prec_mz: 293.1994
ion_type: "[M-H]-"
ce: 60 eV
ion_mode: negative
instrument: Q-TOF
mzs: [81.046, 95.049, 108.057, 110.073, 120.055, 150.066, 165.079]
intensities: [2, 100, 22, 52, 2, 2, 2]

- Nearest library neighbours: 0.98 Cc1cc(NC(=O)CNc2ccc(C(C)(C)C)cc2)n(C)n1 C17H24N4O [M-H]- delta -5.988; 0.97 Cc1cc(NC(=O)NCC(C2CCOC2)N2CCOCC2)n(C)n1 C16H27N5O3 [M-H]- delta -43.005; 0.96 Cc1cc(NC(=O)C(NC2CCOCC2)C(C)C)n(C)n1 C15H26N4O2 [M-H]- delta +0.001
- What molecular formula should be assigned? C15H26N4O2
- SMILES: Cc1cc(NC(=O)CNC2CC(C)(C)OC2(C)C)n(C)n1
- Annotated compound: N-(1,3-dimethyl-1H-pyrazol-5-yl)-2-[(2,2,5,5-tetramethyloxolan-3-yl)amino]acetamide
